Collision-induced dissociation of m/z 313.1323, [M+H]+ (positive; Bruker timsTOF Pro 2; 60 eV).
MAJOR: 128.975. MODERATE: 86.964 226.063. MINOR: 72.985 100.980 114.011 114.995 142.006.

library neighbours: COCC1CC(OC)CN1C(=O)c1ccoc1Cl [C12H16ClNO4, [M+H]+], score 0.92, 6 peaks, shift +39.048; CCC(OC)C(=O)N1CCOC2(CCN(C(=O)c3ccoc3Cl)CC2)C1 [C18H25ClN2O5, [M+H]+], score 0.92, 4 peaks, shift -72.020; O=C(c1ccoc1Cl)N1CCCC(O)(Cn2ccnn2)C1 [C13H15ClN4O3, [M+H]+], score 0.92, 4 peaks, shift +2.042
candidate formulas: C15H21ClN2O3 (+3.1 ppm), C11H19F3N4OS (+5.9 ppm), C9H16N10OS (+6.7 ppm), C18H17FN2O2 (-7.6 ppm); 43 CHNOPSFCl formulas within 10 ppm
formula: C15H21ClN2O3
fragments: 226.063 C11H13ClNO2+; 128.975 C5H2ClO2+; 100.980 C4H2ClO+; 72.985 C3H2Cl+
smiles: C1CN(CC2CCCCN2C(=O)c2ccoc2Cl)CCO1
